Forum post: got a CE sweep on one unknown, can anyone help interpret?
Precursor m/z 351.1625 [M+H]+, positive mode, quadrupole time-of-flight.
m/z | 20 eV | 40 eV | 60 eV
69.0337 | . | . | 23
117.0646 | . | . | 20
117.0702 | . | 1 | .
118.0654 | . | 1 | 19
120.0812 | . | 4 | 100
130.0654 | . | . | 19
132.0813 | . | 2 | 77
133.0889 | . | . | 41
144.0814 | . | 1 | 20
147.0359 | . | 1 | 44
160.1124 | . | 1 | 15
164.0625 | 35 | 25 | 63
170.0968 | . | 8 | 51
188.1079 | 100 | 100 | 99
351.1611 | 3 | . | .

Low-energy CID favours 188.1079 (C12H14NO+), whereas high-energy CID favours 120.0812 (C8H10N+).
FRAGMENTS: 188.1079 C12H14NO+, 170.0968 C12H12N+, 164.0625 C8H7FN3+, 160.1124 C11H14N+, 147.0359 C8H4FN2+, 132.0813 C9H10N+, 130.0654 C9H8N+, 120.0812 C8H10N+
FORMULA: C20H19FN4O
SMILES: CC(Nc1ncnc2c(F)cccc12)c1ccc(N2CCCC2=O)cc1
